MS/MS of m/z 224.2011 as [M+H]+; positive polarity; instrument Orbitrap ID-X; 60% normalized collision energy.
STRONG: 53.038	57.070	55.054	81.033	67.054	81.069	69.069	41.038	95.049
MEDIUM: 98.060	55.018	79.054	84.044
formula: C14H25NO
precursor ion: C14H26NO+
fragments: 81.033 C5H5O+; 67.054 C5H7+; 57.070 C4H9+; 55.054 C4H7+; 53.038 C4H5+
diagnostic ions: 57.070 = butyl cation
class: Fatty Acyls
np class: Fatty acids > Fatty amides > N-acyl amines
groups: amide
smiles: CCCCCC=CC=CC(=O)NCC(C)C
name: Pellitorine
reported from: Piper longum, Zanthoxylum gilletii, Piper nigrum, among others
